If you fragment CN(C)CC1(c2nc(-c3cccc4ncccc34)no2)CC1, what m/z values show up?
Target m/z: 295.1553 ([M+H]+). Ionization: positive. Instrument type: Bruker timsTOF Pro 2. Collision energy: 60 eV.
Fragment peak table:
171.056 / 6; 167.074 / 4; 155.061 / 23; 154.054 / 21; 153.045 / 6; 141.045 / 5; 128.050 / 100 C9H6N+; 116.050 / 18;
102.035 / 5; 101.039 / 28; 89.039 / 5; 77.039 / 13 C6H5+
CCS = 173.7
